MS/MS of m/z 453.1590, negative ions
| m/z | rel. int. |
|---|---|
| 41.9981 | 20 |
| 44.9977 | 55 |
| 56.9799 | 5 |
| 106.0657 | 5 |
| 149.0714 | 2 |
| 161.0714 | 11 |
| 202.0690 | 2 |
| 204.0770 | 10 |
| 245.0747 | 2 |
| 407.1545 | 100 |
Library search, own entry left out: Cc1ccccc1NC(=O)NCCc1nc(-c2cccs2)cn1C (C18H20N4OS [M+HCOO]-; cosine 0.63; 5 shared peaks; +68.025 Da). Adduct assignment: [M+HCOO]-. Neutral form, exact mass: 408.1620. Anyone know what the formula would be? C22H24N4O2S. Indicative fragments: 41.9981 = cyanate. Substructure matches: amide; benzene ring; pyridine; thiazole. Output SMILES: CC(C)c1ccc(-c2nc(C(=O)NCCC(=O)NCc3cccnc3)cs2)cc1. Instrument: Orbitrap ID-X, MSn scans merged into one pseudo-MS2. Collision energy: merged NCE 15/20/40/60.
